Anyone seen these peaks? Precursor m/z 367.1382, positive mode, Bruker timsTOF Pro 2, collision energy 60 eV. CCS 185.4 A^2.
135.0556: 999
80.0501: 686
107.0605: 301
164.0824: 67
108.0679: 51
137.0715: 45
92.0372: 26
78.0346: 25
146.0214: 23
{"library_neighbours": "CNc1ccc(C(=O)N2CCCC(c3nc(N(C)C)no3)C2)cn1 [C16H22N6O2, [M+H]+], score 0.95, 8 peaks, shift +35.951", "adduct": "[M+H]+", "formula": "C17H17F3N4O2", "smiles": "c1cc(C(F)(F)F)cnc1OC1CCN(C(=O)c2ccc(NC)nc2)C1"}
